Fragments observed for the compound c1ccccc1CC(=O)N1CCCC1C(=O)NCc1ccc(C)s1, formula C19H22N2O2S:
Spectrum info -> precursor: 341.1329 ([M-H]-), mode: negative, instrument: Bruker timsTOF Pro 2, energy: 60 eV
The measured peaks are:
**S >30%** 97.0117
**M 5-30%** 109.0126,116.0480,117.0335,124.0224,125.0707,189.1035
**W <5%** 92.0557
